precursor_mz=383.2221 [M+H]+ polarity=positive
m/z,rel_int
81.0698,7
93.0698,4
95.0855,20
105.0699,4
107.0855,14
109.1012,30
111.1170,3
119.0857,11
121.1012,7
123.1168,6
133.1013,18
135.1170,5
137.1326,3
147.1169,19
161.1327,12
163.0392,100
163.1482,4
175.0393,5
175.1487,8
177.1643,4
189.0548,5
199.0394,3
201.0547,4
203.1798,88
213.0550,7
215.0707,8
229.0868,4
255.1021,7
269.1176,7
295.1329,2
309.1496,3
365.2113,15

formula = C24H30O4
fragments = 203.1798 C15H23+, 163.0392 C9H7O3+, 147.1169 C11H15+, 109.1012 C8H13+, 95.0855 C7H11+
class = Phenylpropanoids and polyketides / Coumarins and derivatives
np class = Shikimates and Phenylpropanoids; Coumarins; Simple coumarins
smiles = C=C1CCC2C(C)(C)C(O)CCC2(C)C1COc1ccc2ccc(=O)oc2c1
name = Gummosin
main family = Apiaceae
instrument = Orbitrap ID-X
collision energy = NCE 20
